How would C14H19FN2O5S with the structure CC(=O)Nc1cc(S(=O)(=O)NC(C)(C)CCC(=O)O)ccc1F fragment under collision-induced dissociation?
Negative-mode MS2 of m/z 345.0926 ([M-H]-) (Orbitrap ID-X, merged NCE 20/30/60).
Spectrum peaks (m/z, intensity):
strong (>30%): 211.0179 231.0242 345.0925 147.0559
medium (5-30%): 189.0134 79.9806 281.0966 77.9650 132.0450 325.0863 131.0373 194.9992 307.0762 104.0376
weak (<5%): 125.0515 303.0820
